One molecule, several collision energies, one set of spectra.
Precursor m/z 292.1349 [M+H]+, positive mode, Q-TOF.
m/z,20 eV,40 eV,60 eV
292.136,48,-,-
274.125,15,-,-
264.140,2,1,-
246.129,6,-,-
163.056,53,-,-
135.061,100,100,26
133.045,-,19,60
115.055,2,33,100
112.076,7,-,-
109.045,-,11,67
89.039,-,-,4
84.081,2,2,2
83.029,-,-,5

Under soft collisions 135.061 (C9H8F+) leads; under hard collisions 115.055 (C9H7+) leads.
Q: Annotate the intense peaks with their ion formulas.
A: 274.125 C16H17FNO2+, 163.056 C10H8FO+, 135.061 C9H8F+, 133.045 C9H6F+, 115.055 C9H7+, 109.045 C7H6F+
Q: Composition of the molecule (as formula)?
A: C16H18FNO3
Q: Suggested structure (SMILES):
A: C1CC(C(=O)O)CN(C(=O)C2(c3ccccc3F)CC2)C1
